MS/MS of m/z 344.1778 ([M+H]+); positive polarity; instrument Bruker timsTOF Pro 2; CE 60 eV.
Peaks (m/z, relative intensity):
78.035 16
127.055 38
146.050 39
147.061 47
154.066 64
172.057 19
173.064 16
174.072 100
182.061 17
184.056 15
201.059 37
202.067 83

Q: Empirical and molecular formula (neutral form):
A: C19H22FN3O2
Q: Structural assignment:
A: CC1CCCCN1C(=O)NCc1cccnc1Oc1cccc(F)c1
